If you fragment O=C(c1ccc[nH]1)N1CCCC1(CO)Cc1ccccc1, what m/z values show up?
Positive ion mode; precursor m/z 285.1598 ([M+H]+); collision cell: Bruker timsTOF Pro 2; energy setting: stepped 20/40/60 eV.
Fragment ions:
91.0549=63.8 (C7H7+)
94.0294=40.2 (C5H4NO+)
115.0548=4.5 (C9H7+)
123.0558=2.9 (C6H7N2O+)
128.0626=4.6 (C10H8+)
129.0703=19.3 (C10H9+)
131.0858=4.9 (C10H11+)
142.0780=2.5 (C11H10+)
157.1015=10.3 (C12H13+)
174.1283=42.4 (C12H16N+)
175.1120=2.5 (C12H15O+)
192.1392=100.0 (C12H18NO+)
267.1497=5.4 (C17H19N2O+)
285.1603=11.6 (C17H21N2O2+)
